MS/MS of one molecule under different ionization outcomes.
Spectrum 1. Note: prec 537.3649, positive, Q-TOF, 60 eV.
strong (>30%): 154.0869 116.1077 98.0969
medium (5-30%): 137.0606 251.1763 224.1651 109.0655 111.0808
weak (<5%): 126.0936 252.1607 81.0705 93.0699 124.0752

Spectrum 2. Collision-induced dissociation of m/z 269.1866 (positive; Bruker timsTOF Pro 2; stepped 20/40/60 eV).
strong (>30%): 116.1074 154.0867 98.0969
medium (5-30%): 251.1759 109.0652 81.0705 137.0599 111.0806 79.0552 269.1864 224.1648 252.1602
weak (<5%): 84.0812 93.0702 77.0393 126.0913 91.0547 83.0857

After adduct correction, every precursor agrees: 268.1788 from 537.3649 as [2M+H]+, 268.1793 from 269.1866 as [M+H]+.
{"formula": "C14H24N2O3", "fragments": "from the [2M+H]+ precursor, 251.1763 C14H23N2O2+, 154.0869 C8H12NO2+, 137.0606 C8H9O2+, 116.1077 C6H14NO+, 98.0969 C6H12N+", "smiles": "CC1CCN(C(=O)CCC2(C)CCC(=O)N2)CC1O"}
